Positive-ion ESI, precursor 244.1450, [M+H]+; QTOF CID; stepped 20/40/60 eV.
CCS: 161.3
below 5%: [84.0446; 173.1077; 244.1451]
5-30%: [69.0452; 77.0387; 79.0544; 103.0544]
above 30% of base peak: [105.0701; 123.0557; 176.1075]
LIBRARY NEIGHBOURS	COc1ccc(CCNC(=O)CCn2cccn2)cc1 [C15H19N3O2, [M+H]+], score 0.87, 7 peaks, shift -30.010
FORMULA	C14H17N3O
FRAGMENTS	176.1075 C11H14NO+, 123.0557 C6H7N2O+, 105.0701 C8H9+
SMILES	c1ccc(CNC(=O)CCn2cccn2)cc1C
NAME	N-[(3-methylphenyl)methyl]-3-(1H-pyrazol-1-yl)propanamide
